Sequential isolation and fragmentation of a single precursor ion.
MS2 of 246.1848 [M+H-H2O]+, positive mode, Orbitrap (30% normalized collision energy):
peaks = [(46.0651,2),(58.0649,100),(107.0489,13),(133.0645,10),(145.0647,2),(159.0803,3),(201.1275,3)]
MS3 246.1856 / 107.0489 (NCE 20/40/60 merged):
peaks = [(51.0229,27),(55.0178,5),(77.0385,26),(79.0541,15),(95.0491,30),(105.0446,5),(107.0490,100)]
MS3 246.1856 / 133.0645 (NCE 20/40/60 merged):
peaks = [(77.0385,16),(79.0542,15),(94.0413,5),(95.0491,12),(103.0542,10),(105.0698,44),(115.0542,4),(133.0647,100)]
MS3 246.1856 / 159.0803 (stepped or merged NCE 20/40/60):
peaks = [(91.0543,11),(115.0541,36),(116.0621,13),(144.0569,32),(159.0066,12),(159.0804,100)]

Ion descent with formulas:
C16H24NO+, minus C9H17N gives C7H7O+
C16H24NO+, minus C7H15N gives C9H9O+
C16H24NO+, minus C5H13N gives C11H11O+
Which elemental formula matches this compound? C16H25NO2. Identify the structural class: Alcohols and polyols. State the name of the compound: Desvenlafaxine. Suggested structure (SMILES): CN(C)CC(c1ccc(O)cc1)C1(O)CCCCC1.
